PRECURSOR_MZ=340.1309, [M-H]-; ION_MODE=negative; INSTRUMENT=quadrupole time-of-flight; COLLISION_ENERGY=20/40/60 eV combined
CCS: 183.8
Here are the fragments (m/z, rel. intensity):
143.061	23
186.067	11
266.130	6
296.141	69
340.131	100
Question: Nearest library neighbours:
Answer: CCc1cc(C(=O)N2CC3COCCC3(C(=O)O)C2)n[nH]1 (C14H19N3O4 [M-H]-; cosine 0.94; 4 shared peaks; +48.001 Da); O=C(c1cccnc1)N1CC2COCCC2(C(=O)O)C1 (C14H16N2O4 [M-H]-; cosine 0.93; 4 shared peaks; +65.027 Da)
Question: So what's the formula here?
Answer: C18H19N3O4
Question: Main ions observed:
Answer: 296.141 C17H18N3O2-, 186.067 C10H8N3O-, 143.061 C9H7N2-
Question: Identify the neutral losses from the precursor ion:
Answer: CO2 (carbon dioxide) to 296.141
Question: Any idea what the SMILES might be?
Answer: O=C(c1cc(-c2ccccc2)[nH]n1)N1CC2COCCC2(C(=O)O)C1
